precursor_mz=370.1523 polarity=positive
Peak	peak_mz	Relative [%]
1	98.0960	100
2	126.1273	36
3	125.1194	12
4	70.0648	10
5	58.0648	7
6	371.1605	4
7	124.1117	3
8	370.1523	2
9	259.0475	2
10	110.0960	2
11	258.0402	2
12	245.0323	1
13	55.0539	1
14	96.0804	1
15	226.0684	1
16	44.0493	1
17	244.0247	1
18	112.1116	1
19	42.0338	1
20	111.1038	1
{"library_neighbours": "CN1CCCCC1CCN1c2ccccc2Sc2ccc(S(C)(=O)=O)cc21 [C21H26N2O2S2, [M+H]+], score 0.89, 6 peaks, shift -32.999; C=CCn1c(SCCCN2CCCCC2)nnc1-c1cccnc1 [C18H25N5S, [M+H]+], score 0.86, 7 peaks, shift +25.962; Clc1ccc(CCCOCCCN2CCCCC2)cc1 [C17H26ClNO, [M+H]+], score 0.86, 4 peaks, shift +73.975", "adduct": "[M]+", "formula": "C21H26N2S2", "class": "Benzothiazines / Phenothiazines", "smiles": "CSc1ccc2c(c1)N(CCC1CCCCN1C)c1ccccc1S2", "instrument": "Orbitrap ID-X", "collision_energy": "merged NCE 20/30/60"}
